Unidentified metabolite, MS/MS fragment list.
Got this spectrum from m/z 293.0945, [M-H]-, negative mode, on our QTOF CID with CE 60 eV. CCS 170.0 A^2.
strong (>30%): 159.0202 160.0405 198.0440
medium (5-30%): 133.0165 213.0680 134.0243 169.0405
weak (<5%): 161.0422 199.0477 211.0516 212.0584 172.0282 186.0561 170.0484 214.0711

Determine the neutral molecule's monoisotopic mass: 294.1016. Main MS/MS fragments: 211.0516 C12H7N2O2-; 198.0440 C11H6N2O2-; 169.0405 C10H5N2O-; 159.0202 C8H3N2O2-; 134.0243 C7H4NO2-; 133.0165 C7H3NO2-. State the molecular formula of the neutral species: C14H15FN2O4. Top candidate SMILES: c1(C(=O)NC2(CF)CCOCC2)ccc2oc(=O)[nH]c2c1.
